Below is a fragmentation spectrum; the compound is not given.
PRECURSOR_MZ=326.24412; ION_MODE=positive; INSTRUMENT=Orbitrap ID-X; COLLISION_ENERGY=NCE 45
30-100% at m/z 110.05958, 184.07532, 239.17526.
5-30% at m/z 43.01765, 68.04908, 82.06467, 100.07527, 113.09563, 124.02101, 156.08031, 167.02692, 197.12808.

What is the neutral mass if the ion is [M+H]+? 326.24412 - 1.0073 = 325.2368 Da.
Tolerance 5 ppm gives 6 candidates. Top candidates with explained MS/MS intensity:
C17H31N3O3 +0.9 ppm, 75%
C10H31N9OS -1.2 ppm, 28%
C15H33F2N3S +1.6 ppm, 0%
C14H32FN3O4 -2.6 ppm, 0%
C11H32N7O2P +4.1 ppm, 26%
Of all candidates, C17H31N3O3 explains the product ions best (+0.9 ppm, RDBE 4).
Fragments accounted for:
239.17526 C13H23N2O2+, loss of morpholine (C4H9NO)
113.09563 C7H13O+, loss of C10H19N3O2
110.05958 C6H8NO+, loss of C11H24N2O2
100.07527 C5H10NO+, loss of C12H22N2O2; methylene-morpholinium
82.06467 C5H8N+, loss of C12H24N2O3
68.04908 C4H6N+, loss of C13H26N2O3
43.01765 C2H3O+, loss of C15H29N3O2
Fragment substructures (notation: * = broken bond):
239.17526 *CCN1CC(NC(C)C2(C)CCCO2)CC1=O
113.09563 *C(C)C1(C)CCCO1
110.05958 *CCN1CC(*)CC1=O
100.07527 *CN1CCOCC1
ID: CC(NC1CC(=O)N(CCN2CCOCC2)C1)C1(C)CCCO1  FORMULA: C17H31N3O3
